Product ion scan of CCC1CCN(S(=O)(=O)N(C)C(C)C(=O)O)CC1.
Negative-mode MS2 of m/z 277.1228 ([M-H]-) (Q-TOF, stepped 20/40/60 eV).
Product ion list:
Mass = 63.964, 64.971, 92.990, 176.075, 205.102, 277.123
INTENSITY = 17, 9, 5, 100, 35, 53
label = O2S-, HO2S-, CH3NO2S-, C7H14NO2S-, C8H17N2O2S-, C11H21N2O4S-
Ion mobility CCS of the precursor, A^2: 164.4
